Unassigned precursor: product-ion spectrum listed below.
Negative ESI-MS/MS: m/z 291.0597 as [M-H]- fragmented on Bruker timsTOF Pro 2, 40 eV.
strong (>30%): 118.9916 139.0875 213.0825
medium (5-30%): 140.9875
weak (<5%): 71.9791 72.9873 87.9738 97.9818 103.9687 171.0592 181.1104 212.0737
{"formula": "C9H16N4O3S2", "smiles": "CCC(C)(C)C(=O)Nc1nnc(NS(C)(=O)=O)s1"}
